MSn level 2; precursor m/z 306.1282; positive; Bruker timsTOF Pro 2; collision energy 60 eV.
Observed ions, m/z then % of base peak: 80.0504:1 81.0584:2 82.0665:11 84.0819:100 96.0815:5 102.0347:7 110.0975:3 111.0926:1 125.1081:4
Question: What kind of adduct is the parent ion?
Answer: [M+H]+
Question: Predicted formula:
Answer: C15H19N3O2S
Question: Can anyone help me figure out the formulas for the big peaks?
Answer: 125.1081 C7H13N2+; 110.0975 C7H12N+; 102.0347 C7H4N+; 96.0815 C6H10N+; 84.0819 C5H10N+; 82.0665 C5H8N+
Question: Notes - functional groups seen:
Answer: tertiary amine, nitrile, sulfonamide, benzene ring, piperazine, pyrrolidine
Question: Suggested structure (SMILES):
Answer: CC1CN2CCCC2CN1S(=O)(=O)c1cccc(C#N)c1
Question: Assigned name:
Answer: 3-({3-methyl-octahydropyrrolo[1,2-a]pyrazin-2-yl}sulfonyl)benzonitrile
